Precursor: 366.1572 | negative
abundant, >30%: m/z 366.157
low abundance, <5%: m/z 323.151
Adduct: [M-H]-
Formula: C19H21N5O3
Rdbe: 12
Smiles: Nc1nc(C2CC2)ncc1C(=O)Nc1cccc(C(=O)N2CCOCC2)c1
Instrument: Orbitrap ID-X
Collision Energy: NCE 20%
